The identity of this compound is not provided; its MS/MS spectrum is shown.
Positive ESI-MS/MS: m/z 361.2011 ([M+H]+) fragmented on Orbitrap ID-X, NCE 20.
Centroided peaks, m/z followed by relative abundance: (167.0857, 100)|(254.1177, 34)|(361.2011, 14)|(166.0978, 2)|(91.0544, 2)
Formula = C22H24N4O
Class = Diphenylmethanes
Smiles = O=C(NCCc1cnc[nH]1)C1CN(C(c2ccccc2)c2ccccc2)C1
